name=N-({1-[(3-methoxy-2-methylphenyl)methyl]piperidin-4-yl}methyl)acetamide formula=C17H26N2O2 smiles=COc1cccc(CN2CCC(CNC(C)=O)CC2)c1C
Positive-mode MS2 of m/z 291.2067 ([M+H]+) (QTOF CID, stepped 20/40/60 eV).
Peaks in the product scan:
77.039 26 C6H5+
79.054 27 C6H7+
91.055 3 C7H7+
96.081 4 C6H10N+
103.055 18 C8H7+
105.070 97 C8H9+
107.086 5 C8H11+
135.081 89 C9H11O+
155.118 6 C8H15N2O+
291.207 100 C17H27N2O2+
CCS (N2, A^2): 169.8
